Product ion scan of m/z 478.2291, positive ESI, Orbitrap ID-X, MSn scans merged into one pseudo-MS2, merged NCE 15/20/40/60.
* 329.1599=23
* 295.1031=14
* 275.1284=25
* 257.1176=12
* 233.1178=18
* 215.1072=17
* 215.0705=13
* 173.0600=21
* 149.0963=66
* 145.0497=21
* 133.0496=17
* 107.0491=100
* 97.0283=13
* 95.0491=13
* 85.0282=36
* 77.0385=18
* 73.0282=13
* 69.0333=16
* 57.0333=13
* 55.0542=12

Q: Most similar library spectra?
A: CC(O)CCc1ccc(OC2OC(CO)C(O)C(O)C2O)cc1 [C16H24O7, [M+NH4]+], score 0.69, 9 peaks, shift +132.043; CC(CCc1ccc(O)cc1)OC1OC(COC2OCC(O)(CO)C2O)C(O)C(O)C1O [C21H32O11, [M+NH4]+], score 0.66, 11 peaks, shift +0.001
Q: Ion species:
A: [M+NH4]+
Q: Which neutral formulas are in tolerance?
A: C25H30ClF5 (-0.8 ppm), C21H32O11 (+1.8 ppm), C13H30F2N10O2S2 (-2.2 ppm), C15H25F5N8O3 (-3.7 ppm), C26H28N4O2S (+4.3 ppm); 104 CHNOPSFCl formulas within 5 ppm
Q: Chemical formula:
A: C21H32O11
Q: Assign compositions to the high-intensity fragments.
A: 329.1599 C16H25O7+, 275.1284 C16H19O4+, 233.1178 C14H17O3+, 173.0600 C11H9O2+, 149.0963 C10H13O+, 145.0497 C6H9O4+, 107.0491 C7H7O+, 85.0282 C4H5O2+
Q: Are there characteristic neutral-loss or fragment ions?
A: 107.0491 = hydroxybenzyl, 77.0385 = phenyl
Q: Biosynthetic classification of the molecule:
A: Shikimates and Phenylpropanoids > Phenylethanoids (C6-C2) > Phenylethanoids
Q: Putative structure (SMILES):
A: C(O)C1OC(OCC2OC(OC(C)CCc3ccc(O)cc3)C(O)C(O)C2O)C(O)C1O
Q: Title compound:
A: 6''-Arabinosylrhododendrin
Q: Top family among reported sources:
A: Betulaceae
